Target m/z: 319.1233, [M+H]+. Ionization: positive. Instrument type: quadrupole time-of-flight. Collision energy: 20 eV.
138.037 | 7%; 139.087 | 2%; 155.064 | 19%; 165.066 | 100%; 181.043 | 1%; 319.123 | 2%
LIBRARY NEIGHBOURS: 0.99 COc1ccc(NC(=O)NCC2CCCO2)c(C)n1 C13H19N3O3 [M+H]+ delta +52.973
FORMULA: C15H18N4O2S
FRAGMENTS: 165.066 C8H9N2O2+; 155.064 C7H11N2S+; 138.037 C7H8NS+
SMILES: COc1ccc(C)nc1NC(=O)NCc1nc(C2CC2)cs1
NAME: 3-[(4-cyclopropyl-1,3-thiazol-2-yl)methyl]-1-(3-methoxy-6-methylpyridin-2-yl)urea
